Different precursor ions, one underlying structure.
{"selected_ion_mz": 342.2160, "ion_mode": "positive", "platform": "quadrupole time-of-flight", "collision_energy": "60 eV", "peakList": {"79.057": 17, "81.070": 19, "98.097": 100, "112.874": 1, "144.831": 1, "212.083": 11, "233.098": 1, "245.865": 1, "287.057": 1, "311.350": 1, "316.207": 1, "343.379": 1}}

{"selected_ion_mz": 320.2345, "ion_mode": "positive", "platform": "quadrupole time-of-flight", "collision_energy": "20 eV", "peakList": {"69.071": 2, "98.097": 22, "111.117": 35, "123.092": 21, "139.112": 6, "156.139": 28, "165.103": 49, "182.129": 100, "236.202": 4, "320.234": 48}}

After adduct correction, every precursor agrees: 319.2268 from 342.2160 as [M+Na]+, 319.2272 from 320.2345 as [M+H]+.
- Provide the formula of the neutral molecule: C18H29N3O2
- Peak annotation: from the [M+Na]+ precursor, 98.097 C6H12N+; 81.070 C6H9+
- Annotation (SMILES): Cc1nc(C2(NC(=O)C(C)CC3CCCC3)CCCCC2)no1
- Compound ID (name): 3-cyclopentyl-2-methyl-N-[1-(5-methyl-1,2,4-oxadiazol-3-yl)cyclohexyl]propanamide
